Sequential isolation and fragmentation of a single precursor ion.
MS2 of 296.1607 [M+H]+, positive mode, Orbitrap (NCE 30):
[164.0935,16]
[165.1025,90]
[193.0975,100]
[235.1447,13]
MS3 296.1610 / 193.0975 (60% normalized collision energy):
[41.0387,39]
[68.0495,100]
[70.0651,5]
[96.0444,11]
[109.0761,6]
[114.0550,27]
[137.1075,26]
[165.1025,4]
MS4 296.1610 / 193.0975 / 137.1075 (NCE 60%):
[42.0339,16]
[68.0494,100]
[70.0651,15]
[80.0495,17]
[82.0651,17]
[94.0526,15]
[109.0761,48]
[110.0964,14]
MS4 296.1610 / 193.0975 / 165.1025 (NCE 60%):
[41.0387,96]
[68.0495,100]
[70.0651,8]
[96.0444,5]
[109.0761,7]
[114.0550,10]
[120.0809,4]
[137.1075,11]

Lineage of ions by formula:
C14H22N3O4+, minus C4H9NO2 gives C10H13N2O2+, minus C2O2 gives C8H13N2+
C14H22N3O4+, minus C4H9NO2 gives C10H13N2O2+, minus CO gives C9H13N2O+
Formula	C14H21N3O4
Smiles	CC(CC12CCCN1C(=O)C1CCCN1C2=O)OC(N)=O
